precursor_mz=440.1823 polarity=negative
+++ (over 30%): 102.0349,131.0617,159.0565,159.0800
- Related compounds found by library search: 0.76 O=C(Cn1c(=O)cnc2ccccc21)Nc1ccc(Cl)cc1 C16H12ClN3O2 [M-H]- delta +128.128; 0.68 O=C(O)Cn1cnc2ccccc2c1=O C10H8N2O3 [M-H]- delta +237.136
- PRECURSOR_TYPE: [M+HCOO]-
- Empirical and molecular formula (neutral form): C22H25N3O4
- Main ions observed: 159.0800 C11H11O-, 159.0565 C9H7N2O-, 131.0617 C8H7N2-
- Structure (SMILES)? COc1ccccc1C(CNC(=O)Cn1cnc2ccccc2c1=O)OC(C)C
- MS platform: Bruker timsTOF Pro 2
- Energy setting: 40 eV
- Collision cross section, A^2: 207.3
